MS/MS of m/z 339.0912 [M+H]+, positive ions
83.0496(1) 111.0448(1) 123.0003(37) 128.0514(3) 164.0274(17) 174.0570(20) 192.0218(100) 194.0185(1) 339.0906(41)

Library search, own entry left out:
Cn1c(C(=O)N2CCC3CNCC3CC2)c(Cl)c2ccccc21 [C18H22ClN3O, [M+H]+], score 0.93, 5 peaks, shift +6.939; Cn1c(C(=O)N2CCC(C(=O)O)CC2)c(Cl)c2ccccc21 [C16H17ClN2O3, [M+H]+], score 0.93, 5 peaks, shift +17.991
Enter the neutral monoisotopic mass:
338.0833
Possible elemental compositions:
C18H20Cl2O2 (-0.3 ppm), C16H16ClFN2O3 (+1.7 ppm), C14H24ClO3PS (-9.8 ppm); 102 CHNOPSFCl formulas within 10 ppm
Candidate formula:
C16H16ClFN2O3
Proposed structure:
Cn1c(C(=O)N2CCC(C(F)C(=O)O)C2)c(Cl)c2ccccc21
Instrument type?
Bruker timsTOF Pro 2
Collision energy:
stepped 20/40/60 eV
CCS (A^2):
173.0
